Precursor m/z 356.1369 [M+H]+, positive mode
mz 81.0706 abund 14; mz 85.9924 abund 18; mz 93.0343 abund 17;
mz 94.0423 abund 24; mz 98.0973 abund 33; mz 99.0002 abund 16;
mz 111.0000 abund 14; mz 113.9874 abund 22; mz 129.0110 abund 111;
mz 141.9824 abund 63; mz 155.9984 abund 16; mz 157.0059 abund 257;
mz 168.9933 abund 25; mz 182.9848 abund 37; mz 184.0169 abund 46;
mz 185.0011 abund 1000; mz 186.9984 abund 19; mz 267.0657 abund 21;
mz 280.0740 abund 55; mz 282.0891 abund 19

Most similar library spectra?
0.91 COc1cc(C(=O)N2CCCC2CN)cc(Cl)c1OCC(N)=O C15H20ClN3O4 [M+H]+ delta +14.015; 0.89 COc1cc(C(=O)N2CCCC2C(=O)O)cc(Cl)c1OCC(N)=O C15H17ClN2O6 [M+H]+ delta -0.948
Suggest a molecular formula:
C16H22ClN3O4
Report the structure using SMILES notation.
COc1cc(C(=O)N2CCCCC2CN)cc(Cl)c1OCC(N)=O
MS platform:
Bruker timsTOF Pro 2
CE:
60 eV
Collision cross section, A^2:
193.4
